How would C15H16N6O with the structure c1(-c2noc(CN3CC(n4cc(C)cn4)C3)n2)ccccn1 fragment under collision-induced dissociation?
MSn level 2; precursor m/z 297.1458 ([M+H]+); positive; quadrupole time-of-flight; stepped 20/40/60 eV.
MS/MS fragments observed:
# big peaks (> 30 %)
68.050 150.103
# mid-size peaks (5–30 %)
78.034 111.056 121.076 297.146
# small peaks (≤ 5 %)
83.060
